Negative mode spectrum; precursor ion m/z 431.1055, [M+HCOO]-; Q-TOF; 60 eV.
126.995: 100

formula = C17H23ClN2O4S
precursor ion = C18H24ClN2O6S-
fragments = 126.995 C6H4ClO-
smiles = CS(=O)(=O)CC1(CNC(=O)N2CCC(Oc3ccccc3Cl)C2)CC1
